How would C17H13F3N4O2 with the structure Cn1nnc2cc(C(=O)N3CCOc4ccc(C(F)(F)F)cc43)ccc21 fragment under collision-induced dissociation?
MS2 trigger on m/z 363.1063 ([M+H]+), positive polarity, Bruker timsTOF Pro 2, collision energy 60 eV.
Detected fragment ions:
dominant, above 30% of base peak | 133.0644,132.0447,104.0500
intermediate, 5-30% | 117.0218,78.0343,77.0395
minor, below 5% | 184.0573,160.0516,105.0335,91.0190
